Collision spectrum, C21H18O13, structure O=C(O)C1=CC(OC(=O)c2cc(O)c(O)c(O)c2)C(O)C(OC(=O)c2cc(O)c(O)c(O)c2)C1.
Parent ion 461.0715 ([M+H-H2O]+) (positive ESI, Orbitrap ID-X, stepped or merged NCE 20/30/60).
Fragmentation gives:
over 30%: m/z 153.0182 [C7H5O4+]
5 to 30%: m/z 79.0176 [C5H3O+] 125.0233 [C6H5O3+] 143.0339 [C6H7O4+]
up to 5%: m/z 461.0740
